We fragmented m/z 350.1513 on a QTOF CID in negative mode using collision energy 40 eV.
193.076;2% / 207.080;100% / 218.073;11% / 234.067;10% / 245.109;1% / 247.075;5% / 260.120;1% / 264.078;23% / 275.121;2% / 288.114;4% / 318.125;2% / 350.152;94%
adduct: [M-H]-
candidate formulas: C20H21N3O3 (+0.8 ppm), C16H25F3NO2P (+3.1 ppm), C20H21F4N (-6.9 ppm), C15H27FNO5P (-7.2 ppm), C16H25N5S2 (+9.8 ppm); 53 CHNOPSFCl formulas within 10 ppm
formula: C20H21N3O3
smiles: c12cc(NC(=O)C(OC)C3CCOC3)ccc1[nH]c(-c1ccccc1)n2
